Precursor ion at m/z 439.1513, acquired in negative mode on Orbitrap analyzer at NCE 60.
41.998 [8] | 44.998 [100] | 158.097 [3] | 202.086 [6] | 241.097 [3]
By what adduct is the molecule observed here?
[M+HCOO]-
Formulas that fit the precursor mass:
C22H22N2O5 (+0.6 ppm), C11H27FN4O8S (-0.7 ppm), C20H24F2N2O2S (+1.1 ppm), C14H27Cl2F3N4O (+4.3 ppm); 66 CHNOPSFCl formulas within 5 ppm
State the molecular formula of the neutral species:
C22H22N2O5
Functional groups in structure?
lactone; amide; carbamate; benzene ring; piperidine
What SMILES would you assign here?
O=C(NCC(=O)N1CCC2(CC1)OC(=O)c1ccccc12)OCc1ccccc1
